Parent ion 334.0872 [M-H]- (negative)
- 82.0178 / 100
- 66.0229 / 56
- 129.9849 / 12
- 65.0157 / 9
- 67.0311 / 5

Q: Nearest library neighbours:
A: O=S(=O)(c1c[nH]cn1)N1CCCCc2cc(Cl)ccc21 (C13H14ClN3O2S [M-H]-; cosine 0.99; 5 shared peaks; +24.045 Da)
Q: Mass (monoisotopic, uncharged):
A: 335.0940
Q: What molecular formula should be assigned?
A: C15H17N3O4S
Q: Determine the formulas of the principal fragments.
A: 129.9849 C3H2N2O2S-; 67.0311 C3H3N2-; 66.0229 C3H2N2-; 65.0157 C3HN2-
Q: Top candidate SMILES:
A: O=C(O)CCC1Cc2ccccc2N(S(=O)(=O)c2c[nH]cn2)C1
Q: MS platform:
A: Bruker timsTOF Pro 2
Q: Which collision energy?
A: 60 eV
Q: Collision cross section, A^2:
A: 167.8
